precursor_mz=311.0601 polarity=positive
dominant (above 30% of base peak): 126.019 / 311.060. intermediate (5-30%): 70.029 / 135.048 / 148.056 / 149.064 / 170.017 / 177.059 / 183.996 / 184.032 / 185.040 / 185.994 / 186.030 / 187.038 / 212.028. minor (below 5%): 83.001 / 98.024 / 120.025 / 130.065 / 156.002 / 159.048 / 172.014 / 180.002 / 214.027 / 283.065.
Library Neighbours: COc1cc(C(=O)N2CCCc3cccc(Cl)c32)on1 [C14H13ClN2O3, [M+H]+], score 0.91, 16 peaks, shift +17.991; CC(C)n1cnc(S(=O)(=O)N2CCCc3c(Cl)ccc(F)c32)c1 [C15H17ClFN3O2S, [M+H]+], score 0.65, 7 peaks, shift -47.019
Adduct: [M+H]+
Candidate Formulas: C9H9F3N4O5 (+1.0 ppm), C14H12ClFN2O3 (+2.5 ppm), C8H12F5N2O3P (+7.3 ppm), C10H13F6O2P (-9.4 ppm); 84 CHNOPSFCl formulas within 10 ppm
Formula: C14H12ClFN2O3
Groups: amide; methoxy; benzene ring; aryl fluoride; aryl chloride
Smiles: COc1cc(C(=O)N2CCCc3cc(Cl)cc(F)c32)on1
Instrument: Bruker timsTOF Pro 2
Collision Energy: 20/40/60 eV combined
Ccs: 164.6
